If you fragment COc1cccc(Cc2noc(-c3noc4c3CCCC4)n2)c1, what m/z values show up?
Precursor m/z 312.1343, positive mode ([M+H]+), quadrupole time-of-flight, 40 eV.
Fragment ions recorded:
5-30%: m/z 150.056, 132.045, 118.055, 161.072, 91.055
above 30% of base peak: m/z 189.067, 174.043, 147.066, 158.048, 121.066
